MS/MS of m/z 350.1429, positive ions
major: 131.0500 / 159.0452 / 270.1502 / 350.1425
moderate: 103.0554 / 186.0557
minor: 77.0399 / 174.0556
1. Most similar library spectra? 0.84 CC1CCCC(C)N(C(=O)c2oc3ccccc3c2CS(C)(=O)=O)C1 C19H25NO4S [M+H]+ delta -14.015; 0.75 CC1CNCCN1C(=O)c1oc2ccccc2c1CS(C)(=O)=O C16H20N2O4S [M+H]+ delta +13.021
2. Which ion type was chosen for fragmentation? [M+H]+
3. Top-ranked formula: C18H23NO4S
4. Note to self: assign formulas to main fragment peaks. 270.1502 C17H20NO2+; 186.0557 C11H8NO2+; 159.0452 C10H7O2+; 131.0500 C9H7O+; 103.0554 C8H7+
5. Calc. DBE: 8
6. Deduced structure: c1(C(=O)N2CCCCC2CC)oc2ccccc2c1CS(C)(=O)=O
7. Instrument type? Bruker timsTOF Pro 2
8. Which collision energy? stepped 20/40/60 eV
9. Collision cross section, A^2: 180.6
